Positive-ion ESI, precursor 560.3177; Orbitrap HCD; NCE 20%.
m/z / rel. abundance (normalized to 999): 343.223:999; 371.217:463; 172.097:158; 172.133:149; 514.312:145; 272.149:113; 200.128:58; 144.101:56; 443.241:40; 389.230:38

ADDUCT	[M+H]+
FORMULA	C26H45N3O10
NEUTRAL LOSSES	CH2O2 (formic acid (or H2O + CO)) to 514.312
SMILES	CC(O)C(=O)NC(C(=O)OC(C(=O)NC(C(=O)OC(C)C(=O)NC(C(=O)O)C(C)C)C(C)C)C(C)C)C(C)C
